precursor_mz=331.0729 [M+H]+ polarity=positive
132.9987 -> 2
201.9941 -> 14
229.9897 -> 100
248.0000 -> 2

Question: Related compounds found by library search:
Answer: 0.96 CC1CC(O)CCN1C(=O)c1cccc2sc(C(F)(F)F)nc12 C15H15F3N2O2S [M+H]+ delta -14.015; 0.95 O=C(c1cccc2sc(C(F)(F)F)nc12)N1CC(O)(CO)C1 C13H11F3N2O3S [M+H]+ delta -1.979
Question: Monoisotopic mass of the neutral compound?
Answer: 330.0650
Question: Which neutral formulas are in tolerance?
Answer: C17H15O5P (-0.3 ppm), C10H19ClN2O6S (+1.2 ppm), C14H13F3N2O2S (+1.9 ppm), C19H10N2O4 (+4.7 ppm), C14H11ClN6O2 (+7.3 ppm); 99 CHNOPSFCl formulas within 10 ppm
Question: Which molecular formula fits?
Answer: C14H13F3N2O2S
Question: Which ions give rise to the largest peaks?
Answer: 229.9897 C9H3F3NOS+; 201.9941 C8H3F3NS+
Question: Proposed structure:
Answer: c1(C(F)(F)F)nc2c(C(=O)N3CC(OCC)C3)cccc2s1
Question: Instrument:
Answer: Bruker timsTOF Pro 2
Question: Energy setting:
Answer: 40 eV
Question: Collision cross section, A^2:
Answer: 168.5
